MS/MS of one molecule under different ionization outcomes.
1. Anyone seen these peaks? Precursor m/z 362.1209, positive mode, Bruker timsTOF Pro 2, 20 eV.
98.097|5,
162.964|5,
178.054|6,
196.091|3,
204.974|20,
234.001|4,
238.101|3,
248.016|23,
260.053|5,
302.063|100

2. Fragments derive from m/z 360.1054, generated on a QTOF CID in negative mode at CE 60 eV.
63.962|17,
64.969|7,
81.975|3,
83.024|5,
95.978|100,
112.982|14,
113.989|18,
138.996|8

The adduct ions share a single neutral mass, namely 361.1136 from 362.1209 as [M+H]+; 361.1127 from 360.1054 as [M-H]-.
Q: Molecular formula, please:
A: C14H23N3O4S2
Q: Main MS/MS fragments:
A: from the [M-H]- precursor, 138.996 C5H3N2OS-, 81.975 C3NS-, 64.969 HO2S-, 63.962 O2S-
Q: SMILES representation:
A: CCCOC1CCCN(S(=O)(=O)c2cnc(NC(C)=O)s2)CC1
Q: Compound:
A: N-{5-[(4-propoxyazepan-1-yl)sulfonyl]-1,3-thiazol-2-yl}acetamide
